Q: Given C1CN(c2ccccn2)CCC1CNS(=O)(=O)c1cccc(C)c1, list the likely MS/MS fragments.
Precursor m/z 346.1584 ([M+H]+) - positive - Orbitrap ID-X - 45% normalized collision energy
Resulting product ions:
strong (>30%): 107.0602 175.1230 346.1584
medium (5-30%): 95.0602 121.0759 146.0837 147.0915 155.0160
weak (<5%): 81.0697 96.0806 109.0646 119.0602 133.0758 135.0914 161.1072 173.1073
